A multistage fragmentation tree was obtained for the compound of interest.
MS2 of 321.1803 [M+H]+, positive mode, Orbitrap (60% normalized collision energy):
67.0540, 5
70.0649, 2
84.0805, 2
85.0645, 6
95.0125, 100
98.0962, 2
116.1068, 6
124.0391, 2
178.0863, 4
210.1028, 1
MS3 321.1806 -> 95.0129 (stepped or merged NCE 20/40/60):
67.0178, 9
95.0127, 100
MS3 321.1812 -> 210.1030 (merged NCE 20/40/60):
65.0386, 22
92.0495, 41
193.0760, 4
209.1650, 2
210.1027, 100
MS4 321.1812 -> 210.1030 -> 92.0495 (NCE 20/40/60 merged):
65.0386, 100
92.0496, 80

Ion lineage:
C17H25N2O4+ -(C12H22N2O2)-> C5H3O2+
{"formula": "C17H24N2O4", "smiles": "CN(CC1CCCO1)C(=O)C1CCN(C(=O)c2ccoc2)CC1"}
